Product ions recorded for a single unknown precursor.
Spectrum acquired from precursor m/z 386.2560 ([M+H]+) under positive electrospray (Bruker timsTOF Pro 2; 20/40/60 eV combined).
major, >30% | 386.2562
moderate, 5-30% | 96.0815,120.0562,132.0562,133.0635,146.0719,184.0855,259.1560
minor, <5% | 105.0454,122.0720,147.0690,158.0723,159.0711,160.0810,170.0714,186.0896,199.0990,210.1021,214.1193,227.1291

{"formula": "C21H31N5O2", "groups": "methoxy, pyridine, piperidine", "smiles": "COCC1CCN(c2nc3cccnc3nc2N2CCC(COC)CC2)CC1"}
